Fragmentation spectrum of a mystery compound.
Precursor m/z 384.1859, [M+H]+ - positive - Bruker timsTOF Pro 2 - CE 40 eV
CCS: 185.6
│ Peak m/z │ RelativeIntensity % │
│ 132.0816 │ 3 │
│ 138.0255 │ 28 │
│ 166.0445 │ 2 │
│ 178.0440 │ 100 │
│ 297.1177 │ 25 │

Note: [M+H]+ assumed; M = 384.1859 - 1.0073 = 383.1786 Da.
Accurate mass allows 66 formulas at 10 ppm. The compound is C20H25N5OS (+1.7 ppm, 11 rings plus double bonds).
Explaining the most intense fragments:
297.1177 C16H17N4S+, loss of morpholine (C4H9NO)
178.0440 C8H8N3S+, loss of C12H18N2O
Parts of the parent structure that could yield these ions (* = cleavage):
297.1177 *CCc1ccc(NCc2nc(-c3cnn(C)c3)cs2)cc1
178.0440 *Cc1nc(-c2cnn(C)c2)cs1
Record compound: N-{[4-(1-methyl-1H-pyrazol-4-yl)-1,3-thiazol-2-yl]methyl}-4-[2-(morpholin-4-yl)ethyl]aniline [C20H25N5OS] Cn1cc(-c2csc(CNc3ccc(CCN4CCOCC4)cc3)n2)cn1
